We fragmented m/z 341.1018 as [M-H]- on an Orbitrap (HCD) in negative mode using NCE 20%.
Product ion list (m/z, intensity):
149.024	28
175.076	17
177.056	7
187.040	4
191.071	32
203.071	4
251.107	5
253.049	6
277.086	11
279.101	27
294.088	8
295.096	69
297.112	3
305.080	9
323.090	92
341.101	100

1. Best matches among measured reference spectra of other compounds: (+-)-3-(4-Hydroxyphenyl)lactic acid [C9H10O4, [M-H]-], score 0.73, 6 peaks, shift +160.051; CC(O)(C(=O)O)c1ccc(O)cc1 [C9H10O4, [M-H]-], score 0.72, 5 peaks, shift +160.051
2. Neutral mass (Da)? 342.1103
3. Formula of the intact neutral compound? C19H18O6
4. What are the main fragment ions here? 323.090 C19H15O5-; 305.080 C19H13O4-; 295.096 C18H15O4-; 279.101 C18H15O3-; 277.086 C18H13O3-; 191.071 C11H11O3-; 175.076 C11H11O2-; 149.024 C8H5O3-
